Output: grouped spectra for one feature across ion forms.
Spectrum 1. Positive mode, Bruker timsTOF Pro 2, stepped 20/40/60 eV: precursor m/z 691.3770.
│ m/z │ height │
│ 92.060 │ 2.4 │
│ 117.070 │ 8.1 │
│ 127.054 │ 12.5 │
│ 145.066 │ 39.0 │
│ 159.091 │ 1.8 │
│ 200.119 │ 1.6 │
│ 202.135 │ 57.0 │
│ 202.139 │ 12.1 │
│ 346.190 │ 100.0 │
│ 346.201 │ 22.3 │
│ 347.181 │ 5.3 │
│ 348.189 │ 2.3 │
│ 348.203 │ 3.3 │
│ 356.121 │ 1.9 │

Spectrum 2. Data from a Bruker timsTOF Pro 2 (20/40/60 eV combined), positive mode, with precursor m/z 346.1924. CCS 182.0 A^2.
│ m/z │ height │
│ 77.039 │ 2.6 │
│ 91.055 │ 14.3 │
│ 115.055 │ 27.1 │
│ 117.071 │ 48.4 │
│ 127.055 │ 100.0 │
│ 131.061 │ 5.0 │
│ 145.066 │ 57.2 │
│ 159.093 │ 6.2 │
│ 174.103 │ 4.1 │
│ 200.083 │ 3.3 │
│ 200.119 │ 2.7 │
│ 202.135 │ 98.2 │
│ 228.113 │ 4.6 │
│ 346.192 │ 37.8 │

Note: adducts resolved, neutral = 345.1849 from 691.3770 as [2M+H]+; 345.1851 from 346.1924 as [M+H]+.
{"formula": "C22H23N3O", "fragments": "from the [M+H]+ precursor, 202.135 C12H16N3+; 145.066 C10H9O+; 127.055 C10H7+; 117.071 C9H9+; 115.055 C9H7+", "smiles": "N#Cc1ccccc1N1CCCN(C(=O)C2CC2c2ccccc2)CC1"}
